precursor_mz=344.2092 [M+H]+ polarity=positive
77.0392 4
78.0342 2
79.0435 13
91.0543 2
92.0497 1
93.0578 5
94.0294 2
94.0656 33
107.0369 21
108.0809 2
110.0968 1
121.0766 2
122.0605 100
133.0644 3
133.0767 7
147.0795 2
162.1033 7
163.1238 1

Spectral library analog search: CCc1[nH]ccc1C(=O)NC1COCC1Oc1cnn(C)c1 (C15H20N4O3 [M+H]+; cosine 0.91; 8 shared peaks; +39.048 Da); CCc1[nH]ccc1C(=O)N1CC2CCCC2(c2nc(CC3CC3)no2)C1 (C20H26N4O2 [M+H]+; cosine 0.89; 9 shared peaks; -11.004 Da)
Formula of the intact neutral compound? C18H25N5O2
Write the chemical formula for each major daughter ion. 122.0605 C7H8NO+; 94.0656 C6H8N+; 79.0435 C5H5N+
Key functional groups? amide; methoxy; pyrrolidine
Deduced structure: CCc1[nH]ccc1C(=O)N1CC(c2nc(COC)n[nH]2)C(C2CC2)C1
Which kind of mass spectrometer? Bruker timsTOF Pro 2
Which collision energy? 60 eV
CCS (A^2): 183.6
